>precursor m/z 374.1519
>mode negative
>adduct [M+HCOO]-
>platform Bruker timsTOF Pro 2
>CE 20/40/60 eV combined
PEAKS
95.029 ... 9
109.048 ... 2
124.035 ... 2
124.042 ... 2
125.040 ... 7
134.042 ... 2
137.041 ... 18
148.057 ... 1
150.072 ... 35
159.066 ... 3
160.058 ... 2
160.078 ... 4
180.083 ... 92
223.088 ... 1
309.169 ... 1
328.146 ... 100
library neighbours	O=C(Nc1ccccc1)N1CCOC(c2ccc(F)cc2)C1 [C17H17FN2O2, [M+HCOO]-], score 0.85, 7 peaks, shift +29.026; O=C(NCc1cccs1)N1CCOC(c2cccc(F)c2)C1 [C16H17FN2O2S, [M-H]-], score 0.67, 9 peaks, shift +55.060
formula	C18H20FN3O2
precursor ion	C19H21FN3O4-
fragments	328.146 C18H19FN3O2-; 180.083 C10H11FNO-; 150.072 C9H9FN-; 137.041 C8H6FO-; 95.029 C6H4F-
neutral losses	CH2O2 (formic acid from the adduct) to 328.146
smiles	Cc1ccc(CNC(=O)N2CCOC(c3cccc(F)c3)C2)cn1
